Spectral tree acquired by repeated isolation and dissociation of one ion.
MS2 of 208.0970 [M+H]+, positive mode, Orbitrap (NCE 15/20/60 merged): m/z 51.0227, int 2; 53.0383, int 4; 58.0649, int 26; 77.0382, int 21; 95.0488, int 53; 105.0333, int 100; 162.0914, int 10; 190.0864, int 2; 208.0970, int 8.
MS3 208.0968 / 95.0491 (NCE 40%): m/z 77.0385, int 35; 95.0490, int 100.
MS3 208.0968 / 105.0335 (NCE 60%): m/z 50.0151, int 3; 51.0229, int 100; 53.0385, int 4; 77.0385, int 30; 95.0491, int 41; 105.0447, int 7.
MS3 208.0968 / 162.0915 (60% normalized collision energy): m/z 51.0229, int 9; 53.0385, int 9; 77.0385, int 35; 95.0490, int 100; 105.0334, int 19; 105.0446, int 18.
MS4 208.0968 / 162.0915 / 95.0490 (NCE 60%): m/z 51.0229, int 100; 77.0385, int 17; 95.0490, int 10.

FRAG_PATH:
C11H14NO3+, minus C4H9NO2 gives C7H5O+
C11H14NO3+, minus CH2O2 gives C10H12NO+
formula: C11H13NO3
smiles: CC(C)(NC(=O)c1ccccc1)C(=O)O
name: N-benzoyl-2-methylalanine
